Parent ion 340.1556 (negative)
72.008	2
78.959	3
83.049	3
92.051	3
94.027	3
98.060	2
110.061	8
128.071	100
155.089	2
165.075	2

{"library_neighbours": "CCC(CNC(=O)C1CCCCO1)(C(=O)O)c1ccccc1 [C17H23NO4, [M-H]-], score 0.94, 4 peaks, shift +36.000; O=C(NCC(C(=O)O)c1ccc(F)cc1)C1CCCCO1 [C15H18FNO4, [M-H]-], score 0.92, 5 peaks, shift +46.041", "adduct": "[M-H]-", "formula": "C20H23NO4", "smiles": "O=C(O)C(CNC(=O)C1CCCCO1)Cc1ccc2ccccc2c1", "instrument": "Bruker timsTOF Pro 2", "collision_energy": "60 eV", "ccs": "204.0"}
